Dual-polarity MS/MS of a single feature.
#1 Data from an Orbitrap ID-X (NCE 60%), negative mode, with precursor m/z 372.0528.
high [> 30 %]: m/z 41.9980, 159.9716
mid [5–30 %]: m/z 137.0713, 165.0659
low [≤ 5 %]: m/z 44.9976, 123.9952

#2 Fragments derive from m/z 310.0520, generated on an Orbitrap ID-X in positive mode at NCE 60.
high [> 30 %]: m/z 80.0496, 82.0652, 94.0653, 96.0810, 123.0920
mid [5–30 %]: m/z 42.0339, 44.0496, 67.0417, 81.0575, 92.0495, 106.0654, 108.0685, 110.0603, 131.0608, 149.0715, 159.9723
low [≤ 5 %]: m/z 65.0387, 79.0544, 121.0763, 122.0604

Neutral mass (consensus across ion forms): 327.0546 from 372.0528 as [M+HCOO]-, 327.0553 from 310.0520 as [M+H-H2O]+
1. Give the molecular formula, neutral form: C14H15Cl2N3O2
2. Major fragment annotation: from the [M+HCOO]- precursor, 137.0713 C7H9N2O-, 41.9980 CNO-
3. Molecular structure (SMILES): Cn1cccc1C(O)CNC(=O)Nc1ccc(Cl)c(Cl)c1
